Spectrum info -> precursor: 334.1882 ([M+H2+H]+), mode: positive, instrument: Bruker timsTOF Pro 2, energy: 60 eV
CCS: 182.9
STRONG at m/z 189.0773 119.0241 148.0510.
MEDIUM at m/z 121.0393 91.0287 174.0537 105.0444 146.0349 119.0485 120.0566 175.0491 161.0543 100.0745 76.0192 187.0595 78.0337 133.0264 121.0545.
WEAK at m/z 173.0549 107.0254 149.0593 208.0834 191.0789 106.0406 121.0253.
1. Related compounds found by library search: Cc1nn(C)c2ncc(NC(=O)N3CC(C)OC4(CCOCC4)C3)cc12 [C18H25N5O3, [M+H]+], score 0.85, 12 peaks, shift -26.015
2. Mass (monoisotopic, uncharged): 331.1644
3. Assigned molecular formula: C16H21N5O3
4. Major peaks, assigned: 189.0773 C9H9N4O+; 121.0545 C7H7NO+; 121.0393 C6H5N2O+; 107.0254 C5H3N2O+; 100.0745 C5H10NO+; 78.0337 C5H4N+
5. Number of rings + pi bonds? 9
6. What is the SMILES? Cc1nn(C)c2ncc(NC(=O)N3CCOC4(CCOC4)C3)cc12
